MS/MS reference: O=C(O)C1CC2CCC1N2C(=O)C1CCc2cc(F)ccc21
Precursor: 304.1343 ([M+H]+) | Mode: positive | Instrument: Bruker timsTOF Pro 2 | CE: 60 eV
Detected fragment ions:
| m/z | rel. int. |
|---|---|
| 80.0501 | 9 |
| 81.0702 | 3 |
| 83.0300 | 2 |
| 109.0454 | 29 |
| 115.0547 | 57 |
| 124.0762 | 4 |
| 133.0451 | 33 |
| 135.0610 | 100 |
CCS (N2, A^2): 164.4
